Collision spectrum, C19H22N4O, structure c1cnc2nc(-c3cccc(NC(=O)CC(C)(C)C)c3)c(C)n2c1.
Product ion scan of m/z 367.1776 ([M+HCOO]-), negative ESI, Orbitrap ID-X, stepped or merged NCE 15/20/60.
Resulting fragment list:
peaks = [(44.9976,1.00),(223.0979,0.16,"C13H11N4-"),(321.1720,0.60,"C19H21N4O-")]
